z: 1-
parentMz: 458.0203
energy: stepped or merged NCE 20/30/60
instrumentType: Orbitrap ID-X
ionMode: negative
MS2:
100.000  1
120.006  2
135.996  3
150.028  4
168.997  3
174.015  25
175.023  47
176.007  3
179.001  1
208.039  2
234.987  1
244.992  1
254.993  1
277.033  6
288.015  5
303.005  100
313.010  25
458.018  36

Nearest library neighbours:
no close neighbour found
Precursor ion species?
[M-H]-
Enter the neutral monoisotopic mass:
459.0277
Which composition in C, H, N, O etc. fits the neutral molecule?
C18H11Cl2F4N5O
Identify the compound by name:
Parimifasor
Translate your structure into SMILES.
n1[nH]c(C(F)(F)F)cc1N=C(NC(=O)c1cccc(Cl)c1)Nc1cc(F)cc(Cl)c1
